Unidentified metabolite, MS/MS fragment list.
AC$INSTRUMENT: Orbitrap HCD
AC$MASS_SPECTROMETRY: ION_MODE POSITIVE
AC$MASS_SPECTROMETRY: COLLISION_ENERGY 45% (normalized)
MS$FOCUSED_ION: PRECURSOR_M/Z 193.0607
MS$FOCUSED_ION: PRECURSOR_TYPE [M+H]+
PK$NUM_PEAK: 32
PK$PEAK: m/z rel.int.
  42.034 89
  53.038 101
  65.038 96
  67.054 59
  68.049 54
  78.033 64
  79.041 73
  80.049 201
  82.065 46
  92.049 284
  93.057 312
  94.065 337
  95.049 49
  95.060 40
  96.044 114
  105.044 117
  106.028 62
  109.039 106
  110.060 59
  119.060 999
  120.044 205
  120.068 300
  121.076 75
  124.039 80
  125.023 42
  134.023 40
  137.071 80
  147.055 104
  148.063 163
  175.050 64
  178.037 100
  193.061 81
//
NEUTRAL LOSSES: CH3 (a methyl radical) to 178.037, CH2O2 (formic acid (or H2O + CO)) to 147.055
FORMULA: C9H8N2O3
SMILES: Cn1cc(-c2ccc(C(=O)O)o2)cn1
